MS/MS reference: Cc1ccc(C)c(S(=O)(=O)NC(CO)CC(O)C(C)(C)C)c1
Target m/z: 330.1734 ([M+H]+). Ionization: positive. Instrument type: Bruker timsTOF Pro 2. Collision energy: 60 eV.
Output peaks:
mass = [77.0396, 79.0522, 80.0548, 83.0860, 103.0552, 103.0572, 105.0701, 107.0601, 109.0990, 125.0621, 149.0658]
rel_int = [46, 18, 14, 14, 9, 16, 100, 7, 19, 7, 13]
Ion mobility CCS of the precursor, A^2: 177.6
